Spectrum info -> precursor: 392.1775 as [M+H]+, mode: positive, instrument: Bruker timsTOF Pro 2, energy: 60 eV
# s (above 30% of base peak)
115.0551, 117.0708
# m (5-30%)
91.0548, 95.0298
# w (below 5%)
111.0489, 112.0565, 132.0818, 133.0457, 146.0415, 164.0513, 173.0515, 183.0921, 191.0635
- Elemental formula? C23H22FN3O2
- What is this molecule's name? N-(2,3-dihydro-1H-inden-1-yl)-1-(4-fluorophenyl)-6-oxo-N-propyl-1,6-dihydropyridazine-3-carboxamide
- Annotation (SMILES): CCCN(C(=O)c1ccc(=O)n(-c2ccc(F)cc2)n1)C1CCc2ccccc21
